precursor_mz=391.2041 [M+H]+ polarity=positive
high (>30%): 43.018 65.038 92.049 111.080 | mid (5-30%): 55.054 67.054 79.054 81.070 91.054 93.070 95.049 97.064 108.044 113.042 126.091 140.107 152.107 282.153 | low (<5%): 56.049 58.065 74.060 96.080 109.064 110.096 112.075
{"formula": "C21H30N2O3S", "fragments": "92.049 C6H6N+; 65.038 C5H5+; 43.018 C2H3O+", "smiles": "S1(=O)(=Nc2ccccc2)CCC2(CC1)CN(CC13COC(C)(C1)C3)CCO2", "instrument": "Orbitrap ID-X", "collision_energy": "NCE 60"}
